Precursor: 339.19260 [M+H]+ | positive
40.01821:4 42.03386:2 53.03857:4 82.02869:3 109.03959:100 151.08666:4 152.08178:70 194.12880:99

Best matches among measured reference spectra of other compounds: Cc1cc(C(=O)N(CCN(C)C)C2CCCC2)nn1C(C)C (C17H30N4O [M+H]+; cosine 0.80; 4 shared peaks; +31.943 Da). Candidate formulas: C14H27FN2O6 (0.0 ppm), C18H22N6O (-0.5 ppm), C10H24ClFN10 (-1.4 ppm), C15H31FN2OS2 (-2.5 ppm), C15H28F2N2O2S (+4.0 ppm); 19 CHNOPSFCl formulas within 5 ppm. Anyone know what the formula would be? C18H22N6O. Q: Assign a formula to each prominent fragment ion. 194.12880 C10H16N3O+; 152.08178 C7H10N3O+; 109.03959 C5H5N2O+. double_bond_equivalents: 11. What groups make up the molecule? amide; benzene ring; pyrazole. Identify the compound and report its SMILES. CC(C)n1ncc(C(=O)NCCn2cc(-c3ccccc3)nn2)c1C. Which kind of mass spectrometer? Orbitrap ID-X, MSn scans merged into one pseudo-MS2. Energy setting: stepped or merged NCE 15/20/40/60.
